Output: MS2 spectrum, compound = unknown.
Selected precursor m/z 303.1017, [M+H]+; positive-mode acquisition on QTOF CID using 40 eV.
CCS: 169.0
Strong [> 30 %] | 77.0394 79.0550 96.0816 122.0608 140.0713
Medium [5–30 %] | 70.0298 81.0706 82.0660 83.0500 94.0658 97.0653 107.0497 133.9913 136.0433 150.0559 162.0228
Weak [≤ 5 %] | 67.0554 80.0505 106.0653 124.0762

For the [M+H]+ case the neutral comes to 303.1017 - 1.0073 = 302.0944 Da.
formula_candidates=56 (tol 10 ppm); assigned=C12H18N2O5S; error=+2.6 ppm; rdbe=5
MS2 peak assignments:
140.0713 C7H10NO2+, loss of C5H9NO3S
122.0608 C7H8NO+, loss of C5H11NO4S
96.0816 C6H10N+, loss of C6H9NO5S
79.0550 C6H7+, loss of C6H12N2O5S
77.0394 C6H5+, loss of C6H14N2O5S
Substructure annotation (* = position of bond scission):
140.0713 *N1CCC2C(C1)C2C(=O)O
96.0816 *C1C2CCN(*)CC12
Candidate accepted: S1(=O)(=O)CCN(C(=O)N2CCC3C(C2)C3C(=O)O)CC1, C12H18N2O5S.
Caveat: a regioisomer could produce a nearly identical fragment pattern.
